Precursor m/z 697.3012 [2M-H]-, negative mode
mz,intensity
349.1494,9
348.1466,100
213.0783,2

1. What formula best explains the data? C19H19N5O2
2. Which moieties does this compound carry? amide, aniline nitrogen, benzene ring, imidazole
3. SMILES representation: c1c(NC(=O)c2cnc[nH]2)cccc1N(CC(N)=O)Cc1ccccc1
4. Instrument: Bruker timsTOF Pro 2
5. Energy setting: 40 eV
6. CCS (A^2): 261.9
